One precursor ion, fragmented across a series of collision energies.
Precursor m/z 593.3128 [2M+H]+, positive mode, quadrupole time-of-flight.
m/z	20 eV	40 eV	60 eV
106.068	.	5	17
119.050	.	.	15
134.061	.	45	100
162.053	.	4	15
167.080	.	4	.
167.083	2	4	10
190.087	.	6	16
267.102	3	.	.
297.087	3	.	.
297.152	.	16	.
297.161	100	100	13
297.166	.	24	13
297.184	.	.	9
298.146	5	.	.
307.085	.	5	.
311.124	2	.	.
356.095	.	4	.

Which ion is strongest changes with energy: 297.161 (C18H21N2O2+) at the low end, 134.061 (C8H8NO+) at the high end.
{"fragments": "297.161 C18H21N2O2+, 190.087 C11H12NO2+, 162.053 C9H8NO2+, 134.061 C8H8NO+, 119.050 C8H7O+", "formula": "C18H20N2O2", "smiles": "C1(Oc2ccccc2)CCN(C(=O)c2cc[nH]c2C2CC2)C1"}
